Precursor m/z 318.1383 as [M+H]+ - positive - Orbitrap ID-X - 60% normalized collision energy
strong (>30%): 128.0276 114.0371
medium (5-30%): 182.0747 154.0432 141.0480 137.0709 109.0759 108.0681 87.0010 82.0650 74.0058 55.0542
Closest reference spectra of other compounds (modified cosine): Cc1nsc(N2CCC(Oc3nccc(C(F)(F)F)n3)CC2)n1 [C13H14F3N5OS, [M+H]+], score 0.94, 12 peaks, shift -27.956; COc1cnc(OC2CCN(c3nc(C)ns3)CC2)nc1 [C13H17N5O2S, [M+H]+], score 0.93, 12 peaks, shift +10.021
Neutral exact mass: 317.1310
Formulas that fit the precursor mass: C15H19N5OS (0.0 ppm), C15H25ClNO2P (-0.4 ppm), C13H21FN3O3P (+1.8 ppm), C10H19F4N5S (+4.1 ppm); 21 CHNOPSFCl formulas within 5 ppm
Determine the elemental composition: C15H19N5OS
Annotate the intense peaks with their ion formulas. 182.0747 C8H12N3S+; 141.0480 C6H9N2S+; 128.0276 C4H6N3S+
Loss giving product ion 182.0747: C7H8N2O
2D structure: Cc1nsc(N2CCC(COc3ccc(C4CC4)nn3)C2)n1
